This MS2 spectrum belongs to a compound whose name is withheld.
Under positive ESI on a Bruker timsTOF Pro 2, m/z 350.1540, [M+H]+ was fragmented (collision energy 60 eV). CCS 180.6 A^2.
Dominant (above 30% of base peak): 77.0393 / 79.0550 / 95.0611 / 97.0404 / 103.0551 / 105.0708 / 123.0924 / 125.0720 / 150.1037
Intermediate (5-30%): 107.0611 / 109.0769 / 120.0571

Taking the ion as [M+H]+, the neutral mass is 350.1540 - 1.0073 = 349.1467 Da.
Of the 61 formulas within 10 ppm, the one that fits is C17H23N3O3S (+2.0 ppm, RDBE 8).
Fragment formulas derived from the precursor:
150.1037 C8H12N3+, loss of C9H12O3S
125.0720 C6H9N2O+, loss of C11H15NO2S
123.0924 C7H11N2+, loss of C10H13NO3S
105.0708 C8H9+, loss of C9H15N3O3S
103.0551 C8H7+, loss of C9H17N3O3S
97.0404 C4H5N2O+, loss of C13H19NO2S
95.0611 C5H7N2+, loss of C12H17NO3S
79.0550 C6H7+, loss of C11H17N3O3S
77.0393 C6H5+, loss of C11H19N3O3S; phenyl
Observed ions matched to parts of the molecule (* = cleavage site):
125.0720 *OC(*)c1cnn(CC)c1
123.0924 *CC(*)c1cnn(CC)c1
105.0708 *c1ccccc1CC
103.0551 *c1ccccc1CC
Pretty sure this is 2-(1-ethyl-1H-pyrazol-4-yl)-4-(2-ethylbenzenesulfonyl)morpholine, C17H23N3O3S, SMILES CCc1ccccc1S(=O)(=O)N1CCOC(c2cnn(CC)c2)C1.
